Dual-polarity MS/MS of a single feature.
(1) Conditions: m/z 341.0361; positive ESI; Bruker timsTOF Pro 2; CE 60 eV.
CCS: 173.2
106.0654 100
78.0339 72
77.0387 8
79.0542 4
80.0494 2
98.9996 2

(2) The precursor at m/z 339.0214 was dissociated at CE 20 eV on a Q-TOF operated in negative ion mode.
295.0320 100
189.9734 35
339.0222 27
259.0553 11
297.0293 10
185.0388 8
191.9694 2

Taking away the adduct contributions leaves 340.0288 from 341.0361 as [M+H]+; 340.0287 from 339.0214 as [M-H]-.
- From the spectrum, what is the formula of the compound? C14H13ClN2O4S
- Major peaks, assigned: from the [M+H]+ precursor, 106.0654 C7H8N+, 79.0542 C6H7+, 78.0339 C5H4N+, 77.0387 C6H5+
- Annotation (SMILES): CC(NS(=O)(=O)c1cc(C(=O)O)ccc1Cl)c1ccccn1
